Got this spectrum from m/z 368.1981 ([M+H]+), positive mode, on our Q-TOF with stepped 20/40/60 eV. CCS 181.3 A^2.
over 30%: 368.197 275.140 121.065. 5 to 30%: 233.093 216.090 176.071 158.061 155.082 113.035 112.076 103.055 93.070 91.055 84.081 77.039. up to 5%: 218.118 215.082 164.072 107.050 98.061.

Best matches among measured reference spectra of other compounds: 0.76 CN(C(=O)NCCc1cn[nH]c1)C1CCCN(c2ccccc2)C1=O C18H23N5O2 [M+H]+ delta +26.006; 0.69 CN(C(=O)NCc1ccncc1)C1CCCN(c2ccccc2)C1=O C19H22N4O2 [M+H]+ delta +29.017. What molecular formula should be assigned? C21H25N3O3. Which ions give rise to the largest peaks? 275.140 C15H19N2O3+, 233.093 C12H13N2O3+, 155.082 C7H11N2O2+, 121.065 C8H9O+, 113.035 C4H5N2O2+, 112.076 C6H10NO+, 103.055 C8H7+, 84.081 C5H10N+. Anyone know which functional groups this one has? lactam; phenol; urea; benzene ring. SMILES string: CN(C(=O)NCCc1cccc(O)c1)C1CCCN(c2ccccc2)C1=O.
